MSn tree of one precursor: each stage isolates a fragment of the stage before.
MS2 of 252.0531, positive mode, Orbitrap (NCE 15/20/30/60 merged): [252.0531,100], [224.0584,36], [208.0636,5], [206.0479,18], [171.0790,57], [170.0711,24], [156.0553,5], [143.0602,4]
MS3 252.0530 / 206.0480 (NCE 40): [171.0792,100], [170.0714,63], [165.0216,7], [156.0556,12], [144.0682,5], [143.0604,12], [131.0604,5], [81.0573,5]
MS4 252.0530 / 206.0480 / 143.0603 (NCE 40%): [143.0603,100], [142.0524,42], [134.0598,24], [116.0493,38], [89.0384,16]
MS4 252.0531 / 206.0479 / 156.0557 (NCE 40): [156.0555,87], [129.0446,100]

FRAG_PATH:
C11H11ClN3O2+, minus CH2O2 gives C10H9ClN3+, minus CH3Cl gives C9H6N3+
Ionization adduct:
[M+H]+
State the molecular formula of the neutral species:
C11H10ClN3O2
Predicted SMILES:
Cc1cc(C)n(-c2ccc(Cl)c(C(=O)O)n2)n1
